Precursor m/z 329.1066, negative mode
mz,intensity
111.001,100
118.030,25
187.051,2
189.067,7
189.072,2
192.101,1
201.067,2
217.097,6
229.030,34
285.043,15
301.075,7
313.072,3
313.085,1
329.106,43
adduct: [M-H]-
neutral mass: 330.1135
formula: C18H19ClN2O2
neutral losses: C2H4 (ethylene) to 301.075
groups: amide; benzene ring; aryl chloride
name: 4-(4-chlorobenzamido)-N,N-diethylbenzamide
smiles: CCN(CC)C(=O)c1ccc(NC(=O)c2ccc(Cl)cc2)cc1
instrument: Bruker timsTOF Pro 2
collision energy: 40 eV
ccs: 186.8
